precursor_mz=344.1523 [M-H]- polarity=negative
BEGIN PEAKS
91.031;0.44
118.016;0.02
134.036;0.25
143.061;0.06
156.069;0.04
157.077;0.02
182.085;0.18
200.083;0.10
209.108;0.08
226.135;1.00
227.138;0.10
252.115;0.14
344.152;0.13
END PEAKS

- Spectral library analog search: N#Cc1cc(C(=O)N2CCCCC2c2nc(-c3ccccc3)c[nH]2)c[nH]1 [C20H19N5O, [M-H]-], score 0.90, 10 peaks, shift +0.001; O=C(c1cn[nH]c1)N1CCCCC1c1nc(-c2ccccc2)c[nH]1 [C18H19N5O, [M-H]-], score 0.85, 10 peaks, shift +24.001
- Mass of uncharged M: 345.1590
- Possible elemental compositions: C17H20FN5O2 (-1.5 ppm), C20H19N5O (+1.8 ppm), C18H24N3O2P (-3.0 ppm), C9H25ClFN9S (-8.8 ppm); 47 CHNOPSFCl formulas within 10 ppm
- Assigned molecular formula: C20H19N5O
- Which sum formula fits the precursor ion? C20H18N5O-
- Assign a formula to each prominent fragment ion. 226.135 C14H16N3-; 134.036 C6H4N3O-; 91.031 C5H3N2-
- Determine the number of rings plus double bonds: 14
- Translate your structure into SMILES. N#Cc1c[nH]c(C(=O)N2CCCCC2c2nc(-c3ccccc3)c[nH]2)c1
- Which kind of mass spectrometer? Bruker timsTOF Pro 2
- Energy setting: 40 eV
- CCS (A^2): 188.2
